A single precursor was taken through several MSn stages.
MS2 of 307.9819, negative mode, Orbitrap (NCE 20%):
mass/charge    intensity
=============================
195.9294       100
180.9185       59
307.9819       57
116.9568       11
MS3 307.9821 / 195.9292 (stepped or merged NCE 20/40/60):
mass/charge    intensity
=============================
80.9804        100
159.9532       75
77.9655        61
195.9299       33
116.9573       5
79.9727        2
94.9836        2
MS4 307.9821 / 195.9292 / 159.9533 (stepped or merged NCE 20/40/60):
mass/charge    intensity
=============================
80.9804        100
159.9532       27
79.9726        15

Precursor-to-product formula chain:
C10H11ClNO4S2-, minus C6H8O2 gives C4H3ClNO2S2-, minus ClH gives C4H2NO2S2-
{"adduct": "[M-H]-", "formula": "C10H12ClNO4S2", "name": "1-(5-chlorothiophene-2-sulfonamido)cyclopentane-1-carboxylic acid", "smiles": "O=C(O)C1(NS(=O)(=O)c2ccc(Cl)s2)CCCC1"}
